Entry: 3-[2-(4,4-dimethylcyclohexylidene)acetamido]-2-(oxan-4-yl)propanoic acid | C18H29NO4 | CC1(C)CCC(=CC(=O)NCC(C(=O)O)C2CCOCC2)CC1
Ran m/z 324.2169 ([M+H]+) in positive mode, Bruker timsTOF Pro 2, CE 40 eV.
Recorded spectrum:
67.055[0.05] (C5H7+),79.054[0.04] (C6H7+),81.033[0.06] (C5H5O+),81.070[0.38] (C6H9+),91.055[0.02] (C7H7+),95.086[0.03] (C7H11+),105.070[0.03] (C8H9+),107.086[0.26] (C8H11+),109.101[0.06] (C8H13+),123.117[0.15] (C9H15+),133.102[0.02] (C10H13+),151.112[1.00] (C10H15O+)
